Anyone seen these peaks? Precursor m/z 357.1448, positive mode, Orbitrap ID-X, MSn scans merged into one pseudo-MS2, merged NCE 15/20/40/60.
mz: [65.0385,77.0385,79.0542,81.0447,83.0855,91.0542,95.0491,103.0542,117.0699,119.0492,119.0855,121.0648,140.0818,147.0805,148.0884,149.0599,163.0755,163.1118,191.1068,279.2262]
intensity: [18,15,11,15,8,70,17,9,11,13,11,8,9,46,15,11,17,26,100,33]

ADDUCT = [M+H]+
FORMULA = C19H20N2O5
GROUPS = carboxylic acid, amide, benzene ring, pyridine
SMILES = CCOc1cc2c(cc1CNC(=O)c1cccc(C(=O)O)n1)OC(C)C2
